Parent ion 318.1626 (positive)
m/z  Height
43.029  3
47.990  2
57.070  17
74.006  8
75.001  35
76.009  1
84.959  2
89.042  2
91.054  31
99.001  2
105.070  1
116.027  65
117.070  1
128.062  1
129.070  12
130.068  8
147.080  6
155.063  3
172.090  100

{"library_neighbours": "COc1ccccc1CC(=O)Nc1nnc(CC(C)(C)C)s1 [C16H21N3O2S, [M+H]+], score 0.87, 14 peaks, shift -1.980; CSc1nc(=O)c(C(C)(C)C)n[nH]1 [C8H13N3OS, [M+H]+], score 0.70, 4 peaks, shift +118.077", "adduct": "[M+H]+", "formula": "C17H23N3OS", "fragments": "172.090 C7H14N3S+, 129.070 C10H9+, 116.027 C3H6N3S+, 91.054 C7H7+, 57.070 C4H9+", "name": "N-[5-(2,2-dimethylpropyl)-1,3,4-thiadiazol-2-yl]-4-phenylbutanamide", "smiles": "CC(C)(C)Cc1nnc(NC(=O)CCCc2ccccc2)s1", "instrument": "Orbitrap ID-X", "collision_energy": "60% (normalized)"}
